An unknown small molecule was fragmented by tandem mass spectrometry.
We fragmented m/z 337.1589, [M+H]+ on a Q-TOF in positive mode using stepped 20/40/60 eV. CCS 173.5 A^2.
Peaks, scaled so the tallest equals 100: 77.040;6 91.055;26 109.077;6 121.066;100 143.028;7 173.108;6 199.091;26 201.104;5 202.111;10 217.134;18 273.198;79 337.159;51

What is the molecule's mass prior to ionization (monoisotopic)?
336.1508
Identify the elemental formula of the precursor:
C17H25N2O3S+
What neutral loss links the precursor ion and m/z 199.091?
C8H10O2
Empirical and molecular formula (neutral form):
C17H24N2O3S
Total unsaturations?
7
Which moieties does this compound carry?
methoxy; benzene ring; imidazole
Canonical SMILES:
CCCCn1c(S(=O)(=O)Cc2cccc(OC)c2)nc(C)c1C
